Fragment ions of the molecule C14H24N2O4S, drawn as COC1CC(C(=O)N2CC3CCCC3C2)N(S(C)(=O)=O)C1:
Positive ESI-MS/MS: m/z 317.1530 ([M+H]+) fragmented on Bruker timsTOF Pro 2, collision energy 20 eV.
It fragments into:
- > 30 %: 178.0536 [C6H12NO3S+]	285.1273 [C13H21N2O3S+]	317.1536 [C14H25N2O4S+]
- 5–30 %: 218.0855
- ≤ 5 %: 146.0277 [C5H8NO2S+]	207.1500 [C12H19N2O+]
